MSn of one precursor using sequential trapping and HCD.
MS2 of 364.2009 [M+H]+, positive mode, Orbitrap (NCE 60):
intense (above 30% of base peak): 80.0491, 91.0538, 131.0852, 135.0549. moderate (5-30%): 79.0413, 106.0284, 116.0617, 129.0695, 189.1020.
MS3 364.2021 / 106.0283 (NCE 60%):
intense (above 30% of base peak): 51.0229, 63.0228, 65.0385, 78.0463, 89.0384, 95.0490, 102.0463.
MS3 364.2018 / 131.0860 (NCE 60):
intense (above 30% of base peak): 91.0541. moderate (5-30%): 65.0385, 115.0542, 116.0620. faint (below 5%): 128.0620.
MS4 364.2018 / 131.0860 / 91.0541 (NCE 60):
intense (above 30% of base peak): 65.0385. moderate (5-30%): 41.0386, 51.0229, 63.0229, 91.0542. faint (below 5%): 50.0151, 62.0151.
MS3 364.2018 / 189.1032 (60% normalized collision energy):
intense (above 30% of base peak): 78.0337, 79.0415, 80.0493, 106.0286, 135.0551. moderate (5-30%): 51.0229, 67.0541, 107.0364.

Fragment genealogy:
C22H26N3O2+, minus C16H22N2O gives C6H4NO+
C22H26N3O2+, minus C12H15N3O2 gives C10H11+, minus C3H4 gives C7H7+
C22H26N3O2+, minus C11H13NO gives C11H13N2O+
formula: C22H25N3O2
smiles: Cc1ccccc1C1(C(=O)NC2CCN(C(=O)c3ccncc3)CC2)CC1
